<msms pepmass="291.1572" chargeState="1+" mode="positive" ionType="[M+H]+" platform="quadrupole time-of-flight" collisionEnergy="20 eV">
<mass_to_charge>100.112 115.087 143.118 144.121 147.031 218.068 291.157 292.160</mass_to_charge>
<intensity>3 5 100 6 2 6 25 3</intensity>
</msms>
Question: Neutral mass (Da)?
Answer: 290.1491
Question: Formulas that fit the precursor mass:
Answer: C15H21F3O2 (+1.9 ppm), C13H18N6O2 (+2.8 ppm), C8H18F4N6O (+7.2 ppm); 21 CHNOPSFCl formulas within 10 ppm
Question: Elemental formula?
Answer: C13H18N6O2
Question: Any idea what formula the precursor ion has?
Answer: C13H19N6O2+
Question: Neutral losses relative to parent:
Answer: C4H11N (diethylamine) to 218.068
Question: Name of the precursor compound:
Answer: N-[2-(diethylamino)ethyl]-3-(pyrazin-2-yl)-1,2,4-oxadiazole-5-carboxamide
Question: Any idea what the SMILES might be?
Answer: CCN(CC)CCNC(=O)c1nc(-c2cnccn2)no1
